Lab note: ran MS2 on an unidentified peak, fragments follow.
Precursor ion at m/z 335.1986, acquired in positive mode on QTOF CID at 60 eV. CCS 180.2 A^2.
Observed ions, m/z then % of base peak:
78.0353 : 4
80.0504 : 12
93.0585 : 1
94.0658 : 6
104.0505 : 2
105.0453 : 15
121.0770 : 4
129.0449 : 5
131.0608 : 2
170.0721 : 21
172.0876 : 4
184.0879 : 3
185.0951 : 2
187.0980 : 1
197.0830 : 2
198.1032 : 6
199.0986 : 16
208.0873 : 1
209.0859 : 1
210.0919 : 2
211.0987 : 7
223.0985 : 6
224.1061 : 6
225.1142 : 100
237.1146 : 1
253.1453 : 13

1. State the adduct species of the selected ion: [M+H]+
2. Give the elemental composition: C19H22N6
3. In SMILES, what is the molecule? Cc1cnn(C2CCCN(c3cc(C)nc(-c4ccncc4)n3)C2)c1
